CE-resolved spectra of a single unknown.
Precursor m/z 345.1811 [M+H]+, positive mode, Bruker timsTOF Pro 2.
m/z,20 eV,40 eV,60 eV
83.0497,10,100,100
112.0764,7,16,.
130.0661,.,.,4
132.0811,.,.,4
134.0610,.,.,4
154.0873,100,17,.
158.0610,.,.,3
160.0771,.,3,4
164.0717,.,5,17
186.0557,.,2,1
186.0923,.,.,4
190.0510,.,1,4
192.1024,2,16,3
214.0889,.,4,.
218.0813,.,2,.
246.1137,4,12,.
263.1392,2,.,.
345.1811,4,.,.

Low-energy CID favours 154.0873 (C8H12NO2+), whereas high-energy CID favours 83.0497 (C5H7O+).
fragments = 246.1137 C14H16NO3+; 192.1024 C11H14NO2+; 164.0717 C9H10NO2+; 154.0873 C8H12NO2+; 112.0764 C6H10NO+; 83.0497 C5H7O+
formula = C19H24N2O4
smiles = COC(=O)c1cccc2c1CCCN2C(=O)CCNC(=O)C1CC1C
name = methyl 1-{3-[(2-methylcyclopropyl)formamido]propanoyl}-1,2,3,4-tetrahydroquinoline-5-carboxylate
